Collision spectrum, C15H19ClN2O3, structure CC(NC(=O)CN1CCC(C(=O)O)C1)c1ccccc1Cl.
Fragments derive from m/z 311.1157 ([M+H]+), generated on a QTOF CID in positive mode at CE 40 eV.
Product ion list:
# m/z|int|ion
128.071|100|C6H10NO2+
139.031|17|C8H8Cl+
103.055|10|C8H7+
110.060|8|C6H8NO+
